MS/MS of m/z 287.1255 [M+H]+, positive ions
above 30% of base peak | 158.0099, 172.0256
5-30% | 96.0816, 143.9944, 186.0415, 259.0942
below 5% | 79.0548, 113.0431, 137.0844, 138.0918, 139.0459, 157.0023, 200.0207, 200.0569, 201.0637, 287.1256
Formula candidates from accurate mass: C10H23FN2O2S2 (-1.0 ppm), C13H22N2OS2 (+3.0 ppm), C8H15ClN10 (+4.4 ppm), C12H18N2O6 (+6.1 ppm), C21H15F (+8.5 ppm); 34 CHNOPSFCl formulas within 10 ppm
Which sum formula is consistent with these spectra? C13H22N2OS2
Formula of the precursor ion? C13H23N2OS2+
Which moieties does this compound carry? amide, thioether, thiazole
Molecular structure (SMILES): CCSc1nc(C)c(C(CC)C(=O)N(C)CC)s1
Instrument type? Bruker timsTOF Pro 2
Energy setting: 40 eV
Collision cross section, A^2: 168.0
